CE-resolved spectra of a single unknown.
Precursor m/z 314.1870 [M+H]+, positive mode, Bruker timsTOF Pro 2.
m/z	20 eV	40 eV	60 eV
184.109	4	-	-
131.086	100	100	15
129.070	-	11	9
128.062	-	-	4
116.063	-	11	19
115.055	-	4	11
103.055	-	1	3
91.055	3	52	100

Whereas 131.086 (C10H11+) is the most intense fragment under gentle conditions, 91.055 (C7H7+) prevails under harsh ones.
So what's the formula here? C18H23N3O2
Compound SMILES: C(C)(=Cc1ccccc1)CN1CC(C)OC(c2nnc(C)o2)C1
